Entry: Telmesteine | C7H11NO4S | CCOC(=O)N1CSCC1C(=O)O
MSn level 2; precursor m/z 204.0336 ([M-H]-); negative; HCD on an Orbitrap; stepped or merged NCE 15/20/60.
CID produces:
114.0556 999 C5H8NO2-
43.0185 164 C2H3O-
86.0243 93 C3H4NO2-
204.0330 78 C7H10NO4S-
41.9981 56 CNO-
45.0342 36 C2H5O-
41.0029 33 C2HO-
40.0189 21 C2H2N-
